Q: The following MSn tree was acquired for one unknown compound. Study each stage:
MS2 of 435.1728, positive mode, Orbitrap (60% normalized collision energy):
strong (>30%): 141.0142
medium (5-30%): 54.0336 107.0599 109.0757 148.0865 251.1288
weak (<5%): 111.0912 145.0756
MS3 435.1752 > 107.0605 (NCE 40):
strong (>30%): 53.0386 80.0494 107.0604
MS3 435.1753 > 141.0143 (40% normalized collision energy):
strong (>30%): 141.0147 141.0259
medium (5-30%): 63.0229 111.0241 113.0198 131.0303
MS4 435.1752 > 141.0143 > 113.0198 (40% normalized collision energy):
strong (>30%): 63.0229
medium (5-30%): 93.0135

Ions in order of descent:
C23H21F2N6O+ -(C17H14F2N4O)-> C6H7N2+
C23H21F2N6O+ -(C16H18N6)-> C7H3F2O+ -(CO)-> C6H3F2+
Give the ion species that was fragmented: [M+H]+
Formula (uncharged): C23H20F2N6O
Any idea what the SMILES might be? Cc1nn(-c2ccc(Nc3ccc(NC(=O)c4c(F)cccc4F)cc3)nn2)c(C)c1C
